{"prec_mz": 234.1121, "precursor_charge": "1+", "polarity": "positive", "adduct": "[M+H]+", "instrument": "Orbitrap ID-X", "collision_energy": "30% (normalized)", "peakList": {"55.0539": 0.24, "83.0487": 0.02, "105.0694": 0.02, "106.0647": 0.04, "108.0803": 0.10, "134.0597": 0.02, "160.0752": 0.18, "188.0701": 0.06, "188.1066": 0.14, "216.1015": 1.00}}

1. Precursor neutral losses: H2O (water) to 216.1015; CH2O2 (formic acid (or H2O + CO)) to 188.1066; C3H6O2 (C3H6O2 (methyl acetate or propionic acid)) to 160.0752
2. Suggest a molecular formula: C13H15NO3
3. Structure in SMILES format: C(=O)(Nc1ccc(C)c(C(=O)O)c1)C1CCC1
